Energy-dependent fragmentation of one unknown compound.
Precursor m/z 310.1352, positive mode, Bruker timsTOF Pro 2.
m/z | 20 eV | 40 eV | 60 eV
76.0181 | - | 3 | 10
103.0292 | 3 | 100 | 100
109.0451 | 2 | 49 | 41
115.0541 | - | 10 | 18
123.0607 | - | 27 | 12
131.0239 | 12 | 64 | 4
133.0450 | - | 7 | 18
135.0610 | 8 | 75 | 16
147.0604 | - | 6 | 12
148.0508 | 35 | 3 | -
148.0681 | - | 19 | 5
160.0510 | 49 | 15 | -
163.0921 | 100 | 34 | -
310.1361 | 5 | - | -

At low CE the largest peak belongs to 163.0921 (C11H12F+); by high CE, 103.0292 (C6H3N2+) is largest.
Question: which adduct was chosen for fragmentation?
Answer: [M+H]+
Question: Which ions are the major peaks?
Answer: 163.0921 C11H12F+; 160.0510 C8H6N3O+; 148.0681 C10H9F+; 148.0508 C7H6N3O+; 147.0604 C10H8F+; 135.0610 C9H8F+; 133.0450 C9H6F+; 131.0239 C7H3N2O+
Question: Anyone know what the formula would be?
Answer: C18H16FN3O
Question: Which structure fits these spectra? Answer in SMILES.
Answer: CC1CCN(C(=O)c2ccc(C#N)cn2)C1c1cccc(F)c1
Question: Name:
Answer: 6-[2-(3-fluorophenyl)-3-methylpyrrolidine-1-carbonyl]pyridine-3-carbonitrile
